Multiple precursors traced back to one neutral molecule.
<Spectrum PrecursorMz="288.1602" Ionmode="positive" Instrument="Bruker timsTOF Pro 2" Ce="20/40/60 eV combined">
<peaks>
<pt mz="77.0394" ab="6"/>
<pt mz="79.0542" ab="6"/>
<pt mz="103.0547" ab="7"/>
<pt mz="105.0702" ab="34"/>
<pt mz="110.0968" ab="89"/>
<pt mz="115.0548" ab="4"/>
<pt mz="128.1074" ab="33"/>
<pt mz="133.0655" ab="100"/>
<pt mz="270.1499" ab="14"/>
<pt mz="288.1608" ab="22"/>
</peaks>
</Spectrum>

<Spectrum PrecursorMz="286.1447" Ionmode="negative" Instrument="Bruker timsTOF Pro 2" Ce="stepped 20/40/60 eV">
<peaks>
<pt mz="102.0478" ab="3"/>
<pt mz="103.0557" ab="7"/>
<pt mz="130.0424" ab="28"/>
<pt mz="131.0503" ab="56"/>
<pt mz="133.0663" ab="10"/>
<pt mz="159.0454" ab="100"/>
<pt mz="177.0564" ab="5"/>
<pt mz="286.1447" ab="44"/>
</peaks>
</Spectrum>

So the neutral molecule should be 287.1529 from 288.1602 as [M+H]+, 287.1520 from 286.1447 as [M-H]-.
Elemental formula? C17H21NO3
Major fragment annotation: from the [M-H]- precursor, 159.0454 C10H7O2-, 133.0663 C9H9O-, 131.0503 C9H7O-, 130.0424 C9H6O-, 103.0557 C8H7-
Annotation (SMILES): O=C(C1CCc2cccc(O)c21)N1CCCC2CC21CO
